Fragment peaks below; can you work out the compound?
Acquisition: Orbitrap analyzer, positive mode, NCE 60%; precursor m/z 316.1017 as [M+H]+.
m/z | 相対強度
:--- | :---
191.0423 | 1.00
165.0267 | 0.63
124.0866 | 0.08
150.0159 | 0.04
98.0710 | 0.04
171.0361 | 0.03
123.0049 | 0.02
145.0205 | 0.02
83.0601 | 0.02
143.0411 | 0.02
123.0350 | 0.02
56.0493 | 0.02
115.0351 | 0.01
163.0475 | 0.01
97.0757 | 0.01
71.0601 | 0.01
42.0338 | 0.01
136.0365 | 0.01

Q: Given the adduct [M+H]+, what is the neutral mass? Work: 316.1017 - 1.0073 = 315.0944 Da.
Q: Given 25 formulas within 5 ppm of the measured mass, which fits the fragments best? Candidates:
C12H12F3N5O2 +0.4 ppm, 100%
C13H16F2N3O2P -1.3 ppm, 99%
C9H13F4N5O3 -3.3 ppm, 98%
Formula C12H12F3N5O2 matches the most product ion signal (+0.4 ppm, 8 rings plus double bonds).
Top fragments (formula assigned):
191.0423 C7H6F3N2O+, loss of C5H7N3O
165.0267 C5H4F3N2O+, loss of C7H9N3O
124.0866 C6H10N3+, loss of C6H3F3N2O2
98.0710 C4H8N3+, loss of C8H5F3N2O2
Fragment-to-structure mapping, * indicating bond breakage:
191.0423 *C(C)n1nc(C(F)(F)F)ccc1=O
165.0267 *n1nc(C(F)(F)F)ccc1=O
98.0710 *Nc1cnn(C)c1
These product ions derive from CC(C(=O)Nc1cnn(C)c1)n1nc(C(F)(F)F)ccc1=O, molecular formula C12H12F3N5O2.
